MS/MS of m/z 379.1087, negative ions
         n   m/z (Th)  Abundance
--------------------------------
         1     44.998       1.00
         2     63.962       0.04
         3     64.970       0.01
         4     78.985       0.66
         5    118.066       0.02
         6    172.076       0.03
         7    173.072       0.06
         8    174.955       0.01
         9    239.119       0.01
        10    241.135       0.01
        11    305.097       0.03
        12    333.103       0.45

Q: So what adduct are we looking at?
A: [M+HCOO]-
Q: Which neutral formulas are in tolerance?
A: C15H18N4O3S (+1.6 ppm), C13H20FN2O5P (+3.3 ppm), C20H15FN2O2 (-3.8 ppm); 40 CHNOPSFCl formulas within 5 ppm
Q: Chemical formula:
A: C15H18N4O3S
Q: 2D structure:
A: CS(=O)(=O)C1CCN(C(=O)Cn2cc(-c3ccccc3)nn2)C1
Q: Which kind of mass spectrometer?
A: Orbitrap ID-X
Q: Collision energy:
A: NCE 20%
